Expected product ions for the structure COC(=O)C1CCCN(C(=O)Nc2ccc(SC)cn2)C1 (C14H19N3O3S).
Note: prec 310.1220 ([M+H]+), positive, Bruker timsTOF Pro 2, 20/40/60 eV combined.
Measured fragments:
Product m/z	Abund (%)	ion
70.0662	2	C4H8N+
80.0505	3	C5H6N+
84.0817	14	C5H10N+
97.0112	17
108.9986	7	C5H3NS+
112.0763	9	C6H10NO+
115.0760	3	C6H11O2+
124.0220	18	C6H6NS+
142.0868	12	C7H12NO2+
144.1025	65	C7H14NO2+
152.0046	7	C6H4N2OS+
167.0282	100	C7H7N2OS+
170.0818	3	C8H12NO3+
310.1229	33	C14H20N3O3S+
